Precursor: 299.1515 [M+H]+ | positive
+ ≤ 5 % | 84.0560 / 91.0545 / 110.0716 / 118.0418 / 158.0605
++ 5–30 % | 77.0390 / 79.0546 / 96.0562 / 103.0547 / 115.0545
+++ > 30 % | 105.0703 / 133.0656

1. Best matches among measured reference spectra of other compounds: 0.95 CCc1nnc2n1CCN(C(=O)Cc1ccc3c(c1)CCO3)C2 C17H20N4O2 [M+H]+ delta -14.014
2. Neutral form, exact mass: 298.1430
3. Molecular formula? C16H18N4O2
4. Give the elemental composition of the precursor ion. C16H19N4O2+
5. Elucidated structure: Cc1nnc2n1CCN(C(=O)Cc1ccc3c(c1)CCO3)C2
6. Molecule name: 2-(2,3-dihydro-1-benzofuran-5-yl)-1-{3-methyl-5H,6H,7H,8H-[1,2,4]triazolo[4,3-a]pyrazin-7-yl}ethan-1-one
7. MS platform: Bruker timsTOF Pro 2
8. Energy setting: 60 eV
9. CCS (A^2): 165.1
